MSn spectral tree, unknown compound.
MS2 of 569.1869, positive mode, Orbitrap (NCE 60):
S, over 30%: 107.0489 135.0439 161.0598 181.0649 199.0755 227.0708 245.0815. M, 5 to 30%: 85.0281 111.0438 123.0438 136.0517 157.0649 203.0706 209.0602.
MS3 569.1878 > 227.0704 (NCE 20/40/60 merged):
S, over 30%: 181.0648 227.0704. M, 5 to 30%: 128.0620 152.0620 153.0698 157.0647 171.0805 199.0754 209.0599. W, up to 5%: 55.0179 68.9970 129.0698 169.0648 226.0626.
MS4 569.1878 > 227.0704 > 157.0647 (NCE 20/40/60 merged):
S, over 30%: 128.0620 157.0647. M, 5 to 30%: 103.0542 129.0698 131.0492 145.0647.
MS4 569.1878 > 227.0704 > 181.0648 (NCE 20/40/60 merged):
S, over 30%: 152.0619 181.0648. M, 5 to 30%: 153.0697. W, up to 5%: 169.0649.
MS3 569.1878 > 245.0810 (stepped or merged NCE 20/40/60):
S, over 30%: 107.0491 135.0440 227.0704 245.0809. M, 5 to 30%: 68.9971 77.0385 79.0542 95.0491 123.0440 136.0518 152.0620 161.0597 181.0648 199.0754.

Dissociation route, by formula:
C26H33O14+ -(C12H22O11)-> C14H11O3+ -(CH2O2)-> C13H9O+
C26H33O14+ -(C12H20O10)-> C14H13O4+
Question: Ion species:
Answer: [M+H]+
Question: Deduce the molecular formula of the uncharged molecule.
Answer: C26H32O14
Question: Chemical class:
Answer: Stilbene glycosides
Question: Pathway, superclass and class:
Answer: Shikimates and Phenylpropanoids > Stilbenoids > Monomeric stilbenes
Question: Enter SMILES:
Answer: OCC1OC(Oc2cc(O)cc(C=Cc3ccc(OC4OC(CO)C(O)C(O)C4O)cc3O)c2)C(O)C(O)C1O
Question: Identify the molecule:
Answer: Mulberroside A
Question: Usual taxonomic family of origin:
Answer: Moraceae
